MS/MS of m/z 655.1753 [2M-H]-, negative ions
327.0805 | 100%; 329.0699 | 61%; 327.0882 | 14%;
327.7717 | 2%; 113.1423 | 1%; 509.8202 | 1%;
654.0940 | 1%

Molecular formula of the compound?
C14H20N2O3S2
Instrument:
Bruker timsTOF Pro 2
Which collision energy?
20 eV
CCS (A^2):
243.7
